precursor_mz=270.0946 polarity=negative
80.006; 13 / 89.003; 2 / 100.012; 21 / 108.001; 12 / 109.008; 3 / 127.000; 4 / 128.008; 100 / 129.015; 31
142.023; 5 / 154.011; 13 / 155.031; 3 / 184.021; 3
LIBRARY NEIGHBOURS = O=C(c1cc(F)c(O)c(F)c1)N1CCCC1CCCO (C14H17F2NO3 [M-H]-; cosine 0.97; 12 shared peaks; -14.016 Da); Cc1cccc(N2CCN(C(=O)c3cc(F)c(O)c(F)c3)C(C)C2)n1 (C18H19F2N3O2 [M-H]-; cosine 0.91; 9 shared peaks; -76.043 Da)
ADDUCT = [M-H]-
CANDIDATE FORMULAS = C13H15F2NO3 (-0.5 ppm), C8H21N3O3S2 (-2.1 ppm), C8H16ClF2N5O (+2.7 ppm), C11H12F3N5 (-9.6 ppm); 23 CHNOPSFCl formulas within 10 ppm
FORMULA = C13H15F2NO3
GROUPS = amide, phenol, benzene ring, aryl fluoride
SMILES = Fc1cc(C(=O)N2CCOCCC2C)cc(F)c1O
INSTRUMENT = Bruker timsTOF Pro 2
COLLISION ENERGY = 60 eV
CCS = 172.4
